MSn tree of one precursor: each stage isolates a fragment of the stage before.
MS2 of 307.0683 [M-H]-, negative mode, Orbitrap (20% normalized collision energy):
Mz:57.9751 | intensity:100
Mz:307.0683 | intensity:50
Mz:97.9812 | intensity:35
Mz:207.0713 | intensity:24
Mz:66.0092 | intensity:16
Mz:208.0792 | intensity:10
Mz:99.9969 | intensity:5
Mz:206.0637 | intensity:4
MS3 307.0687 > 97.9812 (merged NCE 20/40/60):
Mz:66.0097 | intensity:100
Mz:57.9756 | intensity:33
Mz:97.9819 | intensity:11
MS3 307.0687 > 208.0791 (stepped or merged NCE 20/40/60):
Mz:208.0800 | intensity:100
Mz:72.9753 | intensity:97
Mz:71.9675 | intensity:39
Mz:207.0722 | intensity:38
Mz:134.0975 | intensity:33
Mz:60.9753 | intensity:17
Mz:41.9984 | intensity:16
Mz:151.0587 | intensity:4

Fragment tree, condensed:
C13H15N4OS2- -(C11H15NOS)-> C2N3S-
C13H15N4OS2- -(C2HN3S)-> C11H14NOS-
- Best-fit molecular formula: C13H16N4OS2
- Putative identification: 2-[(5-amino-1,3,4-thiadiazol-2-yl)sulfanyl]-N-(2-ethyl-6-methylphenyl)acetamide
- Structure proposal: Nc1nnc(SCC(=O)Nc2c(C)cccc2CC)s1
